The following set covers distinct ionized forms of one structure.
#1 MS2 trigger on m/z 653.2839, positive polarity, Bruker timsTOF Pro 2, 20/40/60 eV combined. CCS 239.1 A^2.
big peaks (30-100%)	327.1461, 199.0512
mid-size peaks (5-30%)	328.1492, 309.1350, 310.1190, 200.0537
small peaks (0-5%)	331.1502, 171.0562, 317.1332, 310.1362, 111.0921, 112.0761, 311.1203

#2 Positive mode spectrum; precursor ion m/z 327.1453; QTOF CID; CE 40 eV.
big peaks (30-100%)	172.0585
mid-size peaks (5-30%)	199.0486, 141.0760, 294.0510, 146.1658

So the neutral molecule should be 326.1383 from 653.2839 as [2M+H]+; 326.1380 from 327.1453 as [M+H]+.
Q: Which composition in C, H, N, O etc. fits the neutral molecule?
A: C17H18N4O3
Q: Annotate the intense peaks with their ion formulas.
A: from the [M+H]+ precursor, 199.0486 C11H7N2O2+
Q: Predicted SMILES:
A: CC1NC(=O)CCC1NC(=O)c1cccc(Oc2cnccn2)c1
Q: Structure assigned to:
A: N-(2-methyl-6-oxopiperidin-3-yl)-3-(pyrazin-2-yloxy)benzamide
